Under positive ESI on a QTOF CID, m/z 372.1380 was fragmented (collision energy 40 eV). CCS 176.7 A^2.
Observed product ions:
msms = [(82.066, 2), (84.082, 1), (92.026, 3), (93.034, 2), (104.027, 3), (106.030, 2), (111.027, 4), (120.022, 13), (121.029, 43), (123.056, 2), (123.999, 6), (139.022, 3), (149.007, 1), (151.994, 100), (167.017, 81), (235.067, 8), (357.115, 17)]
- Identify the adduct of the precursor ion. [M+H]+
- Deduce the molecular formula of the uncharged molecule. C19H21N3O3S
- Proposed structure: CS(=O)c1ccc(C(=O)N2CCC(NC(=O)c3ccncc3)CC2)cc1
